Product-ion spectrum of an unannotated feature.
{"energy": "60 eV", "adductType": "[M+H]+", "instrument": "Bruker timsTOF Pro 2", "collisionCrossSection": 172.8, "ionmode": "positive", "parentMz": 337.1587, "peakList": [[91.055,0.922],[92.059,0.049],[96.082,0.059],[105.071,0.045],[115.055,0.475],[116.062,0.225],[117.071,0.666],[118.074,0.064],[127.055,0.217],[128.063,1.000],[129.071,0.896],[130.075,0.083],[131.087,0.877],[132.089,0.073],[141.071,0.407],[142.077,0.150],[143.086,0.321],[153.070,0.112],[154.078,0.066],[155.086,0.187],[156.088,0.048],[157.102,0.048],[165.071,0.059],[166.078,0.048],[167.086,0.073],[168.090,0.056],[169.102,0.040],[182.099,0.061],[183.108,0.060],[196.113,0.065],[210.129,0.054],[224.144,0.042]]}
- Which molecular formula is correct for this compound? C17H24N2O3S
- Top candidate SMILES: CNS(=O)(=O)CC(=O)N1CCCC1C1CCCc2ccccc21
